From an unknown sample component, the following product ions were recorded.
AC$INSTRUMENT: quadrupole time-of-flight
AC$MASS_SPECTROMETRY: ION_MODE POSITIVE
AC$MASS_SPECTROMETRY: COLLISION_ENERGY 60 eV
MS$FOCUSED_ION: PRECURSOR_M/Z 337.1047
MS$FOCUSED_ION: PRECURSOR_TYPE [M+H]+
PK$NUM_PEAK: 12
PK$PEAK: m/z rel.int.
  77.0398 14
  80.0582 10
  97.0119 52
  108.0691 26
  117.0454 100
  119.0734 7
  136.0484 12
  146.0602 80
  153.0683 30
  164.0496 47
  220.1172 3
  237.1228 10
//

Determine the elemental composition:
C16H20N2O2S2
Resolved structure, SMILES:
CN(C)S(=O)(=O)N(Cc1cccs1)C1Cc2ccccc2C1
